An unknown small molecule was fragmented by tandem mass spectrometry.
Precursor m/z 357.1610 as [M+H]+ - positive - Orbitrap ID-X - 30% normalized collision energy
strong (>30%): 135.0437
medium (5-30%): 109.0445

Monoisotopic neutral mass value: 356.1536. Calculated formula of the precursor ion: C20H22FN2O3+. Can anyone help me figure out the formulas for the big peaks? 135.0437 C8H7O2+, 109.0445 C7H6F+. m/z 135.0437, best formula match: C8H7O2+. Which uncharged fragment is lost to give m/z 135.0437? C12H15FN2O. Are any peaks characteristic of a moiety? 135.0437 = methylenedioxybenzyl or methoxybenzoyl, 109.0445 = fluorobenzyl. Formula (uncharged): C20H21FN2O3. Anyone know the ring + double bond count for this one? 11. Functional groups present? amide; lactam; methoxy; benzene ring; aryl fluoride. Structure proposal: O=C(NCC1CC(=O)N(Cc2ccc(F)cc2)C1)c1ccccc1OC.
